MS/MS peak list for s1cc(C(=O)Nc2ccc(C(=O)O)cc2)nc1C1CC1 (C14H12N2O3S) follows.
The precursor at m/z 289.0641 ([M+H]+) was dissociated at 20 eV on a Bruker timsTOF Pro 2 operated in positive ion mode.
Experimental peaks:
120.0454	642
152.0172	999
170.0277	57
271.0547	66
289.0647	82
Collision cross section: 170.9
